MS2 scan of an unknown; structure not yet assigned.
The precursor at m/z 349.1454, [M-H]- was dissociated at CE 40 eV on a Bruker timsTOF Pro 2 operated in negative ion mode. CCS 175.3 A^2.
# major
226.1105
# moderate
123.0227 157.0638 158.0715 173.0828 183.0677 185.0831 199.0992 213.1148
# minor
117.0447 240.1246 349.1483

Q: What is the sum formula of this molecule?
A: C15H22N6O2S
Q: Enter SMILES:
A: CN(C)S(=O)(=O)N1CCN(Cc2nc(N)c3ccccc3n2)CC1
